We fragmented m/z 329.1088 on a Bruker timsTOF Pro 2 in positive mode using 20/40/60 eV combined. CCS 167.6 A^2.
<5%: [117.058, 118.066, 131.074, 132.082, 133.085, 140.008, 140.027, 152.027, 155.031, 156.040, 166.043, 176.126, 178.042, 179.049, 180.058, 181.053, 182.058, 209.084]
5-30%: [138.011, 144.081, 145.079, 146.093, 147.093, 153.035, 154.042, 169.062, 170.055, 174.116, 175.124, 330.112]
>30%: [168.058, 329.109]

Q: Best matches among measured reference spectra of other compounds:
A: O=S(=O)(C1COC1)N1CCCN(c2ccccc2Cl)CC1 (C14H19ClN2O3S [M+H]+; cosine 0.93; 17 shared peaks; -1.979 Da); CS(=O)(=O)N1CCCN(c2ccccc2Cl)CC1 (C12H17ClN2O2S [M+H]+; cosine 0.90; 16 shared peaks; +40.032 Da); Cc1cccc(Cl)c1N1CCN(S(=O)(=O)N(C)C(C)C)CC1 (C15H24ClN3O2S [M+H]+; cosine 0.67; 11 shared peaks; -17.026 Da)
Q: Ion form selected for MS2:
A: [M+H]+
Q: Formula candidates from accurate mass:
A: C12H24O6S2 (+0.3 ppm), C15H21ClN2O2S (+0.9 ppm), C23H17Cl (-1.1 ppm), C20H18ClFO (-4.6 ppm); 70 CHNOPSFCl formulas within 10 ppm
Q: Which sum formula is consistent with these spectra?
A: C15H21ClN2O2S
Q: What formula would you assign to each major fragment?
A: 175.124 C11H15N2+; 168.058 C9H11ClN+; 154.042 C8H9ClN+; 147.093 C9H11N2+; 138.011 C7H5ClN+
Q: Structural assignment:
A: CC1(S(=O)(=O)N2CCCN(c3ccccc3Cl)CC2)CC1
